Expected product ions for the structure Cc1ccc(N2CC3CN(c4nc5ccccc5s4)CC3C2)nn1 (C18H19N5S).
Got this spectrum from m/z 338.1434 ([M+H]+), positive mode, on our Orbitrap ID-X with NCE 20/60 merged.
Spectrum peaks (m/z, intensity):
95.0601[12]
110.0710[2]
122.0710[7]
136.0214[11]
136.0866[4]
138.1023[3]
160.0867[6]
162.1025[8]
163.0323[5]
176.1182[4]
177.0481[6]
203.0640[4]
215.0638[3]
338.1432[100]
